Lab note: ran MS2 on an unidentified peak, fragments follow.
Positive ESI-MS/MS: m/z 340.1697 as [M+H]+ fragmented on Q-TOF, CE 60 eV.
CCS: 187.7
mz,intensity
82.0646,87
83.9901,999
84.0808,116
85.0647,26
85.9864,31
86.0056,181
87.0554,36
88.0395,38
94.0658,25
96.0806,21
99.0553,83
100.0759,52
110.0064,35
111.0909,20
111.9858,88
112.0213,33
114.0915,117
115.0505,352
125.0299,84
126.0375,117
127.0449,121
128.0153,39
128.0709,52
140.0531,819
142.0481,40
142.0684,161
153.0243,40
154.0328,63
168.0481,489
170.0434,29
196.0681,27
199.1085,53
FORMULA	C16H25N3O3S
SMILES	C1CN(C(=O)CN(C)C(=O)c2cnc(C(C)(C)C)s2)CCC1O
NAME	2-tert-butyl-N-[2-(4-hydroxypiperidin-1-yl)-2-oxoethyl]-N-methyl-1,3-thiazole-5-carboxamide
